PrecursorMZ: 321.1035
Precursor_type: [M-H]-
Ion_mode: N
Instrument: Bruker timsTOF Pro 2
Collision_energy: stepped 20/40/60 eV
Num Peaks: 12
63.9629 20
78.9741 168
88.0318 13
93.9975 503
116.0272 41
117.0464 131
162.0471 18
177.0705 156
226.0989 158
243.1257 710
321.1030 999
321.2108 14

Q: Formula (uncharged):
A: C14H18N4O3S
Q: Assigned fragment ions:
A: 243.1257 C13H15N4O-; 93.9975 CH4NO2S-; 78.9741 HNO2S-
Q: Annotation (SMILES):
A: CS(=O)(=O)NC1CCCN(C(=O)c2n[nH]c3ccccc23)C1
